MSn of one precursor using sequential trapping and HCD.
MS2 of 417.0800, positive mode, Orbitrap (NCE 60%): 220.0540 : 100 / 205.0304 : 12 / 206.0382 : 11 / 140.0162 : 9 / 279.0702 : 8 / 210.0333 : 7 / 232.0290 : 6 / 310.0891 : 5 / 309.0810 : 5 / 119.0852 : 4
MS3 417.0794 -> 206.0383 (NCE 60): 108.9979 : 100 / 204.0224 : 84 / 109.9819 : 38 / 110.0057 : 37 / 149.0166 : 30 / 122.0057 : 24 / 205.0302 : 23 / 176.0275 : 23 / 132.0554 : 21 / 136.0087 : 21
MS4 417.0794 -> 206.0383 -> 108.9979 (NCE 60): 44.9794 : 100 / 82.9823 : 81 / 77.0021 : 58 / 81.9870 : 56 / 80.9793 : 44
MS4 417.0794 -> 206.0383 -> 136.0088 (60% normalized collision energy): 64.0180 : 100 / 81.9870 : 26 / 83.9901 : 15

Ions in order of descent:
C17H17N6O3S2+ -(C8H9N3O2S)-> C9H8N3OS+ -(C4H5N2O)-> C5H3NS+
C17H17N6O3S2+ -(C8H9N3O2S)-> C9H8N3OS+ -(C3H4NO)-> C6H4N2S+
ADDUCT: [M+H]+
FORMULA: C17H16N6O3S2
SMILES: CN1C(=O)c2sccc2N(C)c2nc(Nc3ccc(S(N)(=O)=O)cc3)ncc21
NAME: XMU-MP-1
